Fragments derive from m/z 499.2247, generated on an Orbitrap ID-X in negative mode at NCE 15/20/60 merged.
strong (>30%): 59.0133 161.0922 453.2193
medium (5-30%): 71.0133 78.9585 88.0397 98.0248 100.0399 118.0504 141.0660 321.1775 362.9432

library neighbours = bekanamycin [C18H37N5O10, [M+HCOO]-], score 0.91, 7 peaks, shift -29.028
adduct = [M+HCOO]-
formula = C17H34N4O10
diagnostic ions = 59.0133 = acetate or sugar cross-ring ion
class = Organooxygen compounds / Carbohydrates and carbohydrate conjugates
np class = Carbohydrates > Polyols
groups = alcohol, primary amine, glycoside
name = ribostamycin
smiles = C1(N)C(OC2C(N)CC(N)C(O)C2OC2OC(CO)C(O)C2O)OC(CN)C(O)C1O
